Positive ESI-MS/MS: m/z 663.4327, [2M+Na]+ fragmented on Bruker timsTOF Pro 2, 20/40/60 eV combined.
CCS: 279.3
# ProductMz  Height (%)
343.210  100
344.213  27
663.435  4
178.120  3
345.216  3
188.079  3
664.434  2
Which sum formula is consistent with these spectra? C17H28N4O2
Can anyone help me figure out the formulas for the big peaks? 343.210 C17H28N4NaO2+; 178.120 C9H17NNaO+
Structure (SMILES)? c1c(NC(=O)N2CCC(OC3CCC3)CC2)nn(C(C)C)c1C
